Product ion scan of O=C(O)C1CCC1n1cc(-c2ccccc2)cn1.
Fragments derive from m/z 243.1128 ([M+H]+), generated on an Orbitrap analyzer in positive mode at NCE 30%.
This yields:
53.0384, 93
55.0176, 264
73.0281, 75
81.0332, 161
145.0759, 40
171.0916, 999
197.1074, 48
225.1023, 83
